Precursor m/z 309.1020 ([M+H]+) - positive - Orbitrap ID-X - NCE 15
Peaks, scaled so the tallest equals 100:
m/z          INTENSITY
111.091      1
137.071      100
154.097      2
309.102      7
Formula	C13H16N4O3S
Groups	carboxylic acid; amide; pyrazole; thiazole
Smiles	c1sc(CCNC(=O)c2c(C)nn(C)c2C)nc1C(=O)O
